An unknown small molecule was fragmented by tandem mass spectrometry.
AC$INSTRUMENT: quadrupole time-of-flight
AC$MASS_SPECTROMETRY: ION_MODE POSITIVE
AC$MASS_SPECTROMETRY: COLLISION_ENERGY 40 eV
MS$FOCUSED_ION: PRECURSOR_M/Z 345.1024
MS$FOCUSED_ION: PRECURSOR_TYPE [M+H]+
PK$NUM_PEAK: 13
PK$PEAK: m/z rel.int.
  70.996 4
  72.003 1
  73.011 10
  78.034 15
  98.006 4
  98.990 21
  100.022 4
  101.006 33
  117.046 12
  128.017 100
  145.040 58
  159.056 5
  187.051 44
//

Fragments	187.051 C10H7N2O2+; 145.040 C8H5N2O+; 128.017 C5H6NOS+; 98.990 C4H3OS+; 78.034 C5H4N+
Formula	C16H16N4O3S
Rdbe	11
Groups	amide; methoxy; pyridine
Name	N-[(3-methoxy-1,2-thiazol-4-yl)methyl]-N,5-dimethyl-3-(pyridin-2-yl)-1,2-oxazole-4-carboxamide
Smiles	COc1nscc1CN(C)C(=O)c1c(-c2ccccn2)noc1C
